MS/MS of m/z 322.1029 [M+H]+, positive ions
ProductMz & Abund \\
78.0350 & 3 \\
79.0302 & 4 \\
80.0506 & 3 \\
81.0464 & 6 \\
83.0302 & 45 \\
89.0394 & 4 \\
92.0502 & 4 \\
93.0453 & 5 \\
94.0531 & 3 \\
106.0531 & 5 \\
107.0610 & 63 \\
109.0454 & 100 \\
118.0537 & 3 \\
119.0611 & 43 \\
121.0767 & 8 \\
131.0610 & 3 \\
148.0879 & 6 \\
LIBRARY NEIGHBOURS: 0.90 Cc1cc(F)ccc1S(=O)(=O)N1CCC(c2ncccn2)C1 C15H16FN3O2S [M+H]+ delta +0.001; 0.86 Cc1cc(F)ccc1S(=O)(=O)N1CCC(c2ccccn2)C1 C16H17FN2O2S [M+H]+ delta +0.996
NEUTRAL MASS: 321.0947
CANDIDATE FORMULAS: C10H11F4N7O (-1.5 ppm), C15H16FN3O2S (+2.8 ppm), C11H16FN3O7 (-5.0 ppm), C8H20ClN3O8 (+5.4 ppm), C9H21ClFN3O4S (+9.6 ppm); 64 CHNOPSFCl formulas within 10 ppm
FORMULA: C15H16FN3O2S
FRAGMENTS: 109.0454 C7H6F+; 94.0531 C5H6N2+
DIAGNOSTIC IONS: 109.0454 = fluorobenzyl
RDBE: 9
SMILES: Cc1cc(F)ccc1S(=O)(=O)N1CCC(c2cnccn2)C1
INSTRUMENT: Bruker timsTOF Pro 2
COLLISION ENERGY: 60 eV
CCS: 167.9
